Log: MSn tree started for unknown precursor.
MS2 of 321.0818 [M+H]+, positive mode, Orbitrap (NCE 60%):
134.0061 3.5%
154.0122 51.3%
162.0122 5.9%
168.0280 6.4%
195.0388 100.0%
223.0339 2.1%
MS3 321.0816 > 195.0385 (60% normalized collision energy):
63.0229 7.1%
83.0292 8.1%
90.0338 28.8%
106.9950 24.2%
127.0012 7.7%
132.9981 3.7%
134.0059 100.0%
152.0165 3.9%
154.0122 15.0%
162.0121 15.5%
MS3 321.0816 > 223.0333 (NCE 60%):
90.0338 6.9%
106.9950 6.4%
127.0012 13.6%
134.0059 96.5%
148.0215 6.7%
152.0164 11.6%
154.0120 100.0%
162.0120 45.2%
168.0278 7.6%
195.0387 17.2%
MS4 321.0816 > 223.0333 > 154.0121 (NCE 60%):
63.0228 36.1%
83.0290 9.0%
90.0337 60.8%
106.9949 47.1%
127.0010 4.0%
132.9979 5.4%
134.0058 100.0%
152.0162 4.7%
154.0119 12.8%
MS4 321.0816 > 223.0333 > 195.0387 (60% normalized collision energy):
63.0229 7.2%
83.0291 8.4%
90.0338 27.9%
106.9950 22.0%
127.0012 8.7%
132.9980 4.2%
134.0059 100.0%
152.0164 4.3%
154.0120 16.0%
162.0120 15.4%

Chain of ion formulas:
C14H14FN4O2S+ -(C5H6N2O2)-> C9H8FN2S+
C14H14FN4O2S+ -(C4H6N2O)-> C10H8FN2OS+ -(C3H3NO)-> C7H5FNS+
C14H14FN4O2S+ -(C4H6N2O)-> C10H8FN2OS+ -(CO)-> C9H8FN2S+
{"formula": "C14H13FN4O2S", "smiles": "Cc1cc(NC(=O)CN(C)c2nc3c(F)cccc3s2)no1"}
